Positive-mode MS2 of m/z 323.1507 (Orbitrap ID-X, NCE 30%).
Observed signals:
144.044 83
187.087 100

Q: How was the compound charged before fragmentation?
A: [M+H]+
Q: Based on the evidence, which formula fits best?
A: C18H18N4O2
Q: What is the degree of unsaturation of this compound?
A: 12
Q: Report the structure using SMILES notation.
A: O=C(NCCn1cnc(C2CC2)cc1=O)c1ccc2cc[nH]c2c1
